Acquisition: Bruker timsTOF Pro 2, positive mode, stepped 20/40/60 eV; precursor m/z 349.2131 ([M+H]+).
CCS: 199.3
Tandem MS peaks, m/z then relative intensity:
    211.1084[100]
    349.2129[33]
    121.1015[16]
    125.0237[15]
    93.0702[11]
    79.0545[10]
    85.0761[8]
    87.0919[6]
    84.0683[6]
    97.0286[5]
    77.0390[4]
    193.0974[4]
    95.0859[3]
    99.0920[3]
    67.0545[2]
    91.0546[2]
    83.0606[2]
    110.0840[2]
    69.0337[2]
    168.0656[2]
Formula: C19H28N2O4
Smiles: O=C(CCC1CCCCC1)N1CCN(Cc2cc(=O)c(O)co2)CC1
